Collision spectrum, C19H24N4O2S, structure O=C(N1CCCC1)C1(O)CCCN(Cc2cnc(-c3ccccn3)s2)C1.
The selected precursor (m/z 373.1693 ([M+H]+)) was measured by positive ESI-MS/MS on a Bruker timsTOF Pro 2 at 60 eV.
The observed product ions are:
**Strong** 175.0330
**Medium** 70.9956, 105.0453, 131.0608
**Weak** 78.0346
Ion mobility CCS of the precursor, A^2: 192.5
